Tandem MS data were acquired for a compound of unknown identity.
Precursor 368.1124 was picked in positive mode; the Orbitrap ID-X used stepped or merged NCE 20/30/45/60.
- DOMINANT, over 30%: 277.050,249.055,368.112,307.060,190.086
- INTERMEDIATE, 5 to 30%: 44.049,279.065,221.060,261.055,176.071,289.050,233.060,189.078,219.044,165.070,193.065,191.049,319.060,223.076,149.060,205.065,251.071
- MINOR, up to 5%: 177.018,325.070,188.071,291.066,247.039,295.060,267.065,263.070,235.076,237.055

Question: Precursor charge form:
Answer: [M+H]+
Question: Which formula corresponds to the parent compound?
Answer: C20H17NO6
Question: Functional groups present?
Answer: lactone; tertiary amine; benzene ring
Question: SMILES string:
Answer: CN1CCc2cc3c(cc2C1C1OC(=O)c2c1ccc1c2OCO1)OCO3
Question: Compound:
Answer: bicuculline
